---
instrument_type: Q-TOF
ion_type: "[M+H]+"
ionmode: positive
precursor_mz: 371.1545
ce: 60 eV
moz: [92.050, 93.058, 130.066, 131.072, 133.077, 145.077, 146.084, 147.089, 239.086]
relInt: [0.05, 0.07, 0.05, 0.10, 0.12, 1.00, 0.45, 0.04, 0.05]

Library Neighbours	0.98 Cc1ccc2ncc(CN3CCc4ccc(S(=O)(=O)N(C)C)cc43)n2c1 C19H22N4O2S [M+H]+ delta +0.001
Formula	C19H22N4O2S
Precursor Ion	C19H23N4O2S+
Fragments	146.084 C9H10N2+; 145.077 C9H9N2+; 133.077 C8H9N2+; 131.072 C9H9N+; 130.066 C9H8N+
Rdbe	11
Smiles	CCNS(=O)(=O)c1ccc2c(c1)N(Cc1cnc3cc(C)ccn13)CC2
